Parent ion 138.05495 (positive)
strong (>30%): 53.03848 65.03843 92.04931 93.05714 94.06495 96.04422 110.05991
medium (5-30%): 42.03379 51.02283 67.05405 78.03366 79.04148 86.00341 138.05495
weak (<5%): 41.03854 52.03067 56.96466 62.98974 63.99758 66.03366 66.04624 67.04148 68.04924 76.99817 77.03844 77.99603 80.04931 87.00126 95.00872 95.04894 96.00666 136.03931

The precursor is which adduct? [M]+
Deduce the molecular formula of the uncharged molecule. C7H8NO2+
List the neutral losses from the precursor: CO (carbon monoxide) to 110.05991, CO2 (carbon dioxide) to 94.06495, CH2O2 (formic acid (or H2O + CO)) to 92.04931
Best-matching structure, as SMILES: C[n+]1cccc(C(=O)O)c1
Annotated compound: Trigonelline
Organism(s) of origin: Coffea arabica, Schumanniophyton magnificum, Pisum sativum and others
MS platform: Orbitrap ID-X
CE: NCE 60%
